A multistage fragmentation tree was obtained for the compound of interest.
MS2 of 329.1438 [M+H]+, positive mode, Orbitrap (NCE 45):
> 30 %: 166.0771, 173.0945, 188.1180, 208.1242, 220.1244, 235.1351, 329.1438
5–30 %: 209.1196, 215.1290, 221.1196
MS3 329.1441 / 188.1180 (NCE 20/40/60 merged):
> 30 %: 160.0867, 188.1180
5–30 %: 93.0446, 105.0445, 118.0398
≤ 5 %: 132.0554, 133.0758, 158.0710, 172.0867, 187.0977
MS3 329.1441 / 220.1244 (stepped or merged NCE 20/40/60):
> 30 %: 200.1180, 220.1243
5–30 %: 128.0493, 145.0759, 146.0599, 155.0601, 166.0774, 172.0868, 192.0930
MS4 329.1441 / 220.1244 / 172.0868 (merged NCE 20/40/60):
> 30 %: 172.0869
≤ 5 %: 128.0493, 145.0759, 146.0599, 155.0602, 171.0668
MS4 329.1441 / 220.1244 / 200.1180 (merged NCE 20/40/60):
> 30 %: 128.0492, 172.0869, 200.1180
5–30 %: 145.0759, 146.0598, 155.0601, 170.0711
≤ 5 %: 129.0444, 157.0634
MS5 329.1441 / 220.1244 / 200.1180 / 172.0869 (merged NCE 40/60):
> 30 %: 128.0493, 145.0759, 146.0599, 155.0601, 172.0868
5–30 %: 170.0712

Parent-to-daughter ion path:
C14H22FN4O2S+, minus C3H8FNO2S gives C11H14N3+
C14H22FN4O2S+, minus C2H7NO2S gives C12H15FN3+, minus C2H5F gives C10H10N3+
C14H22FN4O2S+, minus C2H7NO2S gives C12H15FN3+, minus FH gives C12H14N3+, minus C2H4 gives C10H10N3+
- Neutral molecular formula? C14H21FN4O2S
- Best-matching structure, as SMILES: O=S(C)(=O)N(C)C1CCN(c2ncnc(C3CC3)c2F)CC1
- Name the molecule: N-[1-(6-cyclopropyl-5-fluoropyrimidin-4-yl)piperidin-4-yl]-N-methylmethanesulfonamide
